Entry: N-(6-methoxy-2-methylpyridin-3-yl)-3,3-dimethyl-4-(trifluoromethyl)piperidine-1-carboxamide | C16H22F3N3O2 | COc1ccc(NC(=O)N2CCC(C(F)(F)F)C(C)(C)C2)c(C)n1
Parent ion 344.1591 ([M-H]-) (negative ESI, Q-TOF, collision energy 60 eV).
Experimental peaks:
m/z	INTENSITY
79.0065	3
93.0461	3
94.0304	4
121.0406	27
133.0393	4
140.0878	4
148.0271	32
149.0357	100
189.1021	2
215.1187	2
285.1230	10
